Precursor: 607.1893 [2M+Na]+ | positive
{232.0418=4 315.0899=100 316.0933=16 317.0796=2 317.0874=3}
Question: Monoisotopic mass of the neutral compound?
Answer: 292.0994
Question: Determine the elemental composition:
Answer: C13H16N4O2S
Question: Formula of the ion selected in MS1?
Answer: C26H32N8NaO4S2+
Question: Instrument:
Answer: Bruker timsTOF Pro 2
Question: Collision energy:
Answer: stepped 20/40/60 eV
Question: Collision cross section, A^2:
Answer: 244.5
